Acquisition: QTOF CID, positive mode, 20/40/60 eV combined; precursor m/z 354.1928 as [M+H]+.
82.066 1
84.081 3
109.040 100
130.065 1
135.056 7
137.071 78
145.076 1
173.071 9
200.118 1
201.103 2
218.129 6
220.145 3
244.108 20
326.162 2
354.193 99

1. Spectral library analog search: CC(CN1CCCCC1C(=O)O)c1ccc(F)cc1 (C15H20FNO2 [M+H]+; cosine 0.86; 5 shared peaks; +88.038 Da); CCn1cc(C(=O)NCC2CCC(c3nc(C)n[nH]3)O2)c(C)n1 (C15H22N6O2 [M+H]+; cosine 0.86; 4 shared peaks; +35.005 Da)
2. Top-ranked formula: C19H23N5O2
3. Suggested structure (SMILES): CCn1nc(C)cc1C(=O)N1CCC(n2c(=O)[nH]c3ccccc32)CC1
